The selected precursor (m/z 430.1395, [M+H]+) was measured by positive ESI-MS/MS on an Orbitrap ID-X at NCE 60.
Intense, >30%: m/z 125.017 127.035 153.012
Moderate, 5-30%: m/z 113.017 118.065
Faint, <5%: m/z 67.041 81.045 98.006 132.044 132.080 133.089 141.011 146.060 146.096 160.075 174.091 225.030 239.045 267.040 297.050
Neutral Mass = 429.1323
Precursor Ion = C22H22F2N3O2S+
Fragments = 153.012 C6H5N2OS+; 127.035 C7H5F2+; 125.017 C5H5N2S+; 118.065 C8H8N+; 113.017 C4H5N2S+; 67.041 C4H5N+
Formula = C22H21F2N3O2S
Smiles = O=C(CSc1ncc(CO)n1Cc1c(F)cccc1F)N1CCCc2ccccc21
